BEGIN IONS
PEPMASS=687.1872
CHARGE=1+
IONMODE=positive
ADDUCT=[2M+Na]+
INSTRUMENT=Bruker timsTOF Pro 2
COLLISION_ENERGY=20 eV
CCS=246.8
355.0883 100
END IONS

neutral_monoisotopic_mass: 332.0984
What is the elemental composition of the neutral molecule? C14H15F3N2O4
